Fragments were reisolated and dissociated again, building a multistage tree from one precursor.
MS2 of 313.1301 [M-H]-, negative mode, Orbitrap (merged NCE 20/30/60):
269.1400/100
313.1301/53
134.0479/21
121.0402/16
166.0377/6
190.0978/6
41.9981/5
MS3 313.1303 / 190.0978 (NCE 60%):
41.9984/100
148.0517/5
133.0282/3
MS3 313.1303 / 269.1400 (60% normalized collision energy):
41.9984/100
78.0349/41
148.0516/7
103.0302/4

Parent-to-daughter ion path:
C16H17N4O3-, minus C6H5NO2 gives C10H12N3O-
C16H17N4O3-, minus CO2 gives C15H17N4O-
Question: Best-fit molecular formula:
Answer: C16H18N4O3
Question: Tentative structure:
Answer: Cn1cc(C2CC(C(=O)O)CN(C(=O)c3ccncc3)C2)cn1
